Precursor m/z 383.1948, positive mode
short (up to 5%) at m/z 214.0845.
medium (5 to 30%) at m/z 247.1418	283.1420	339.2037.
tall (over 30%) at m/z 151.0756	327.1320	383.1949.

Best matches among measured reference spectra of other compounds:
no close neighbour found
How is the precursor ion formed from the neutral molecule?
[M+Na]+
Possible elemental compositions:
C15H31F3N2O2S (-0.7 ppm), C20H28N2O4 (+1.9 ppm), C15H26F2N6O2 (-8.2 ppm); 41 CHNOPSFCl formulas within 10 ppm
Molecular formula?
C20H28N2O4
Annotated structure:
COc1ccc(COC(=O)c2cc(C(C)C)n(C(C)(C)C)n2)cc1OC
Instrument:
Bruker timsTOF Pro 2
Which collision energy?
20 eV
CCS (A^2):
205.9
